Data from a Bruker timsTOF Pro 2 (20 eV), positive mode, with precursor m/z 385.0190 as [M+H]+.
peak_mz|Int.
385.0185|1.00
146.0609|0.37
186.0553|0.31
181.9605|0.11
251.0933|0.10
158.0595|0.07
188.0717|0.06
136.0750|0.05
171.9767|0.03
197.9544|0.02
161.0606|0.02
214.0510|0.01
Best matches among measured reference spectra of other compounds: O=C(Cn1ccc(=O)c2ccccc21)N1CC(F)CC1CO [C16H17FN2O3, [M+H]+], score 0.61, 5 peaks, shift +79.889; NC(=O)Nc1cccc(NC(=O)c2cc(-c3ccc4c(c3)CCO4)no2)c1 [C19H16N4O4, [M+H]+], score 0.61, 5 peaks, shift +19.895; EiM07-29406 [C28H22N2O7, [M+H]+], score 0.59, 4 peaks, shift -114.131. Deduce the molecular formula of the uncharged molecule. C18H13BrN2O3. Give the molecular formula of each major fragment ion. 186.0553 C11H8NO2+; 181.9605 C7H5BrN+; 146.0609 C9H8NO+. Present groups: amide, benzene ring, aryl bromide. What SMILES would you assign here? O=C(Nc1ccccc1Br)c1cc(-c2ccc3c(c2)CCO3)no1.
